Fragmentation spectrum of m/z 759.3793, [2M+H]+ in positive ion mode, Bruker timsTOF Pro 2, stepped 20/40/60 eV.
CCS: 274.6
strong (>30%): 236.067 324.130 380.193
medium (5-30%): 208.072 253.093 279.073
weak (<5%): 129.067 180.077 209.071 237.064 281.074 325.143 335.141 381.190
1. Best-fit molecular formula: C17H25N5O5
2. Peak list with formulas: 380.193 C17H26N5O5+, 324.130 C13H18N5O5+, 279.073 C11H11N4O5+, 253.093 C10H13N4O4+, 236.067 C10H10N3O4+
3. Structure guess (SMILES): CCNC(=O)NC(=O)Cn1nc2c(cc1=O)CN(C(=O)OC(C)(C)C)CC2
